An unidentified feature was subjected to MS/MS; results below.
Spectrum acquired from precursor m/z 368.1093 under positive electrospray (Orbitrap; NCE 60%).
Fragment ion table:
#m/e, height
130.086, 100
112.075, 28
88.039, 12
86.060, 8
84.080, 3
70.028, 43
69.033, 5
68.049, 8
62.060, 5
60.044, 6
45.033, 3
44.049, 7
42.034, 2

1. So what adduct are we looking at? [M+H]+
2. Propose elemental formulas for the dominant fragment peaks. 130.086 C6H12NO2+, 112.075 C6H10NO+, 88.039 C3H6NO2+, 86.060 C4H8NO+, 70.028 C3H4NO+
3. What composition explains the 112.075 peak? C6H10NO+
4. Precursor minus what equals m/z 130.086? C10H10N2OS2
5. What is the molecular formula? C16H21N3O3S2
6. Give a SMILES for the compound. O=C(CCCSc1nc2sc3c(c2c(=O)[nH]1)CCCC3)NCCO
